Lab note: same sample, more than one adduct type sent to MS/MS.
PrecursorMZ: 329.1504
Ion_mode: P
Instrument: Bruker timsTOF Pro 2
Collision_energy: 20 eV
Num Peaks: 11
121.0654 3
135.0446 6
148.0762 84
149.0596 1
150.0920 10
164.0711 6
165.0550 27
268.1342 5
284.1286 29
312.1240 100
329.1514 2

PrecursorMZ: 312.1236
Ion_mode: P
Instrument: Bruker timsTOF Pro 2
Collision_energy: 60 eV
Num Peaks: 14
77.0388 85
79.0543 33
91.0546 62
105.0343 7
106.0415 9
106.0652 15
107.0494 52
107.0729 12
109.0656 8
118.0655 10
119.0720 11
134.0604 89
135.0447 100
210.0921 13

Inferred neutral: 328.1431 from 329.1504 as [M+H]+, 328.1429 from 312.1236 as [M+H-NH3]+
Composition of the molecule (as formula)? C18H20N2O4
Determine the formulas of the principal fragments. from the [M+H-NH3]+ precursor, 135.0447 C8H7O2+; 134.0604 C8H8NO+; 107.0494 C7H7O+; 91.0546 C7H7+; 77.0388 C6H5+
Molecular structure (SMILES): COc1ccc(C)cc1NC(=O)COc1cc(C)ccc1C(N)=O
